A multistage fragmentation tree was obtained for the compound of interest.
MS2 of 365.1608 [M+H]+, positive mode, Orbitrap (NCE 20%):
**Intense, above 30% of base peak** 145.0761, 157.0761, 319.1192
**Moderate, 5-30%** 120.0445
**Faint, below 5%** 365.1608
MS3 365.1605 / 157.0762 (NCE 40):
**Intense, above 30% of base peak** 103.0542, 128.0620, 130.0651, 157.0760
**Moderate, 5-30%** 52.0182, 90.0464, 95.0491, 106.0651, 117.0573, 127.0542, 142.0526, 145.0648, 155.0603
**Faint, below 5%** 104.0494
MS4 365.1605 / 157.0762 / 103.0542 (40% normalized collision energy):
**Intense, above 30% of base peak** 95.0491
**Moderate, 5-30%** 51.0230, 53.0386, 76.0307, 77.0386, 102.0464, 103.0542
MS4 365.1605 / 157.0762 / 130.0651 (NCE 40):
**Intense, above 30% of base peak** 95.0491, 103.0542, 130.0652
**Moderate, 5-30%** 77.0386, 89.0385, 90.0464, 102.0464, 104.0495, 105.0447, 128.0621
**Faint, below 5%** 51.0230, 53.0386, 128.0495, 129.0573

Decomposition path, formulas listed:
C20H21N4O3+, minus C10H12N2O3 gives C10H9N2+, minus C2H2N2 gives C8H7+
C20H21N4O3+, minus C10H12N2O3 gives C10H9N2+, minus CHN gives C9H8N+
- What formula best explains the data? C20H20N4O3
- Give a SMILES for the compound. CCOC(=O)c1ccc(NC(=O)NCc2ccc(-n3cccn3)cc2)cc1
- Which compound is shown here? Ethyl 4-((4-pyrazol-1-ylphenyl)methylcarbamoylamino)benzoate
